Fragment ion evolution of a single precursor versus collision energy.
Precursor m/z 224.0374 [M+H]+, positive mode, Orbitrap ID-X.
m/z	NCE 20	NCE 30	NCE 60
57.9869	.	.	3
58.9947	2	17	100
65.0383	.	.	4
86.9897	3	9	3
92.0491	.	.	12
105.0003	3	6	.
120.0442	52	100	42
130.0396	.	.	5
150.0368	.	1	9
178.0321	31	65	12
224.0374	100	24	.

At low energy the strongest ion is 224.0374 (C10H10NO3S+), but at high energy 58.9947 (C2H3S+) outgrows it.
Q: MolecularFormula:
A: C10H9NO3S
Q: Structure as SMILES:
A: N1=C(c2ccccc2O)SCC1C(=O)O
Q: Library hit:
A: Dihydroaeruginoic acid
